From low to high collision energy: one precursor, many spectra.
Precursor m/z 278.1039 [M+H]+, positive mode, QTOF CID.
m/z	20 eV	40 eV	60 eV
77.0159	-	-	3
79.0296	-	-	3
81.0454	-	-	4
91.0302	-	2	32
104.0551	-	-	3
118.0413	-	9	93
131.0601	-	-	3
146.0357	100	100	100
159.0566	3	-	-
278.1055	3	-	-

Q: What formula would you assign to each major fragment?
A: 146.0357 C7H4N3O+; 118.0413 C6H4N3+
Q: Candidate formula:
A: C15H11N5O
Q: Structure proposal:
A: n12cccnc1c(C(=O)Nc1cccc3[nH]ccc13)cn2
